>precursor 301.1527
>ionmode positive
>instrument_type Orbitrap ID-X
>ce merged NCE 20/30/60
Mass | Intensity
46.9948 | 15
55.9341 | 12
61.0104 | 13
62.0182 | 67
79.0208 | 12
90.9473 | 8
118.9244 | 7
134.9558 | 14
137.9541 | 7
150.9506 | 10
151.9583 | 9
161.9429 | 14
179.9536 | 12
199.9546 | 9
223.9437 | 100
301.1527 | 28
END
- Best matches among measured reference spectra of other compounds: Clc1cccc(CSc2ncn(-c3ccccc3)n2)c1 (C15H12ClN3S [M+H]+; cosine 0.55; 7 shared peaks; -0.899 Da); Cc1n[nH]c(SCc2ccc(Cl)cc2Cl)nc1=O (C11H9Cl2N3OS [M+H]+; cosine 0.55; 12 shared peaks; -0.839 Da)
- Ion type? [M+Na]+
- Monoisotopic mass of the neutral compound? 278.1630
- Elemental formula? C15H22N2O3
